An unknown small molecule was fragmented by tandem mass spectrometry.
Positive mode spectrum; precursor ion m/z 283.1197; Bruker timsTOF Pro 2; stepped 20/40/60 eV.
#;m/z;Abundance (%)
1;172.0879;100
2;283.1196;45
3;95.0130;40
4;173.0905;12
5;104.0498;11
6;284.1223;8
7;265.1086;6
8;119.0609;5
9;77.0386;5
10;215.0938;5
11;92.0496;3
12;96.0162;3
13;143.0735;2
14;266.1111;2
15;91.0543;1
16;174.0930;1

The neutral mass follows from [M+H]+ as 283.1197 - 1.0073 = 282.1124 Da.
Considering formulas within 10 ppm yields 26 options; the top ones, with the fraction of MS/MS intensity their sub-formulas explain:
C12H15FN4O3 -1.4 ppm, 82%
C15H14N4O2 +2.7 ppm, 87%
C10H15ClN8 +5.7 ppm, 65%
C8H11FN10O +8.1 ppm, 74%
C12H18N4O2S -9.3 ppm, 82%
Note: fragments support C15H14N4O2 best. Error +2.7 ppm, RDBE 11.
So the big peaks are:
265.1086 C15H13N4O+, loss of water (H2O)
215.0938 C11H11N4O+, loss of C4H4O
172.0879 C10H10N3+, loss of C5H5NO2
104.0498 C7H6N+, loss of C8H9N3O2
95.0130 C5H3O2+, loss of C10H12N4
77.0386 C6H5+, loss of C9H10N4O2; phenyl
Which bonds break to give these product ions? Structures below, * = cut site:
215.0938 *C(=O)NCCc1nc(-c2ccccc2)n[nH]1
172.0879 *CCc1nc(-c2ccccc2)n[nH]1
95.0130 *C(=O)c1ccco1
77.0386 *c1ccccc1
Formula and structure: C15H14N4O2; O=C(NCCc1nc(-c2ccccc2)n[nH]1)c1ccco1
